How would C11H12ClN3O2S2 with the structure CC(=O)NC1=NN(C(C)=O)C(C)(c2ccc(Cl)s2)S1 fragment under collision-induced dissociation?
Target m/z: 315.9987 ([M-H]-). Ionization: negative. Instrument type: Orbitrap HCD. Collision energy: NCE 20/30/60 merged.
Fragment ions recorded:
peaks = {
    41.0142: (3, "CHN2-"),
    83.0248: (100, "C3H3N2O-"),
    98.0357: (6, "C3H4N3O-"),
    140.0461: (95, "C5H6N3O2-"),
    315.9985: (8, "C11H11ClN3O2S2-")
}
